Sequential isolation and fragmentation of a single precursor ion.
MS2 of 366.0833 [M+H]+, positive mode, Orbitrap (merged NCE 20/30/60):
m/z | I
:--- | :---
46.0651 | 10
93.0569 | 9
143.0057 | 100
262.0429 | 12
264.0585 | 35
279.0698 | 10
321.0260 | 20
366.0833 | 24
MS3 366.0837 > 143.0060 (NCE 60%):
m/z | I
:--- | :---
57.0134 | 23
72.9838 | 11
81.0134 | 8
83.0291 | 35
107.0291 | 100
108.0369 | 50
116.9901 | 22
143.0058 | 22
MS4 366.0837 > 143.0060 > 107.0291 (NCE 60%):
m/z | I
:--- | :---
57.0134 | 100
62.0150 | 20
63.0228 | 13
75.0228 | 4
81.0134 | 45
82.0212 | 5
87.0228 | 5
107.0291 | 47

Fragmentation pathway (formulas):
C17H18ClFN3OS+ -(C10H13N3OS)-> C7H5ClF+ -(ClH)-> C7H4F+
{"formula": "C17H17ClFN3OS", "smiles": "CCNC(=S)NN=Cc1cccc(OCc2c(F)cccc2Cl)c1"}
